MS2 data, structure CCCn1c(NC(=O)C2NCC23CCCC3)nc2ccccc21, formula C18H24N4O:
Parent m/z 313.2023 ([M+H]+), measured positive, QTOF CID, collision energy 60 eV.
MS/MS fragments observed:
above 30% of base peak: [118.053 119.061 146.072]
5-30%: [77.039 91.054 92.050 129.045 133.064 134.072 158.073 170.071 183.079 188.119 196.087 197.097 198.103]
CCS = 175.4
